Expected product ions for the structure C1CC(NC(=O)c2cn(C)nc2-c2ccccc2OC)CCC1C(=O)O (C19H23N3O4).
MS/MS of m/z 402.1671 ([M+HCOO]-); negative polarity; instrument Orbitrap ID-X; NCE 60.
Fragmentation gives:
198.0665:100[C11H8N3O-] 173.0713:43[C10H9N2O-] 170.0607:6[C11H8NO-] 158.0479:25[C9H6N2O-] 157.0764:36[C10H9N2-] 125.0601:10[C7H9O2-] 124.0762:18[C7H10NO-] 118.0293:11 117.0452:24 61.9878:66 44.9977:41[CHO2-] 41.9980:28[CNO-]
